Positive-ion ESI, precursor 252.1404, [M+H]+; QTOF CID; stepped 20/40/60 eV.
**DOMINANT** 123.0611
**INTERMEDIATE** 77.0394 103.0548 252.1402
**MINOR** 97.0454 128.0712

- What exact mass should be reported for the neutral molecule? 251.1322
- Write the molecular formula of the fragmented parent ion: C14H19FNO2+
- Assigned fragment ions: 123.0611 C8H8F+; 103.0548 C8H7+; 97.0454 C6H6F+
- How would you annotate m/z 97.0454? C6H6F+
- Which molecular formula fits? C14H18FNO2
- Which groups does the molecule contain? carboxylic acid; tertiary amine; benzene ring; piperidine; aryl fluoride
- Structure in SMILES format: Cc1ccc(F)cc1CN1CCCCC1C(=O)O
- Which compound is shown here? 1-[(5-fluoro-2-methylphenyl)methyl]piperidine-2-carboxylic acid
